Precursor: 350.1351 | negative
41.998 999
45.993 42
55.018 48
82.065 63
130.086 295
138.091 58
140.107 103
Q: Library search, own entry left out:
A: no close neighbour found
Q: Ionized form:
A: [M-H]-
Q: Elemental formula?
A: C16H21N3O6
Q: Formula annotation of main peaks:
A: 140.107 C8H14NO-, 138.091 C8H12NO-, 130.086 C6H12NO2-, 82.065 C5H8N-, 55.018 C3H3O-, 45.993 NO2-, 41.998 CNO-
Q: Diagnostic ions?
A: 41.998 = cyanate
Q: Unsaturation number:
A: 8
Q: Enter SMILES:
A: CC(C)CC(NC(=O)CCNC(=O)c1ccc([N+](=O)[O-])cc1)C(=O)O
Q: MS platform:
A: Orbitrap ID-X
Q: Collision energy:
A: NCE 60%
